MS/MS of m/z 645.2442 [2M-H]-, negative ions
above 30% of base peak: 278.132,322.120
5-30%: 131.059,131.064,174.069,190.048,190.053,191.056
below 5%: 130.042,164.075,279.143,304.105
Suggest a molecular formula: C18H17N3O3. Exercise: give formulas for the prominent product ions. 322.120 C18H16N3O3-, 278.132 C17H16N3O-, 190.053 C10H8NO3-. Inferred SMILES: Cc1ccc2[nH]nc(C(=O)NC(Cc3ccccc3)C(=O)O)c2c1. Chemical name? (2S)-2-[(5-methyl-1H-indazol-3-yl)formamido]-3-phenylpropanoic acid. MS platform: Bruker timsTOF Pro 2. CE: 20/40/60 eV combined. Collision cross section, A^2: 251.4.
